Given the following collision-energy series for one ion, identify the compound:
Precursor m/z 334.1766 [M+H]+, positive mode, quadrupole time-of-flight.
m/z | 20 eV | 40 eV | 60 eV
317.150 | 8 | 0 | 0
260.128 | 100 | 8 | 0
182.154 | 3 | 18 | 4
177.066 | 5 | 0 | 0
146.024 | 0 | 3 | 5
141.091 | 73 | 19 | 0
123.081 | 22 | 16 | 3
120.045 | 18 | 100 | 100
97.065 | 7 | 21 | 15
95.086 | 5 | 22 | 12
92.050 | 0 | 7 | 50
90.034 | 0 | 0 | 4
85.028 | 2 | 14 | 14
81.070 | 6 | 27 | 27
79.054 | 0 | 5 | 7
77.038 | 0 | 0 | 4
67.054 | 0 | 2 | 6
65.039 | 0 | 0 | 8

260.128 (C15H18NO3+) is most intense at low collision energy but is overtaken by 120.045 (C7H6NO+) at high collision energy.
fragments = 260.128 C15H18NO3+, 141.091 C8H13O2+, 123.081 C8H11O+, 120.045 C7H6NO+, 97.065 C6H9O+, 95.086 C7H11+, 92.050 C6H6N+, 85.028 C4H5O2+
formula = C17H23N3O4
smiles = NC(=O)CNC(=O)c1ccc(NC(=O)CCC2CCCCO2)cc1
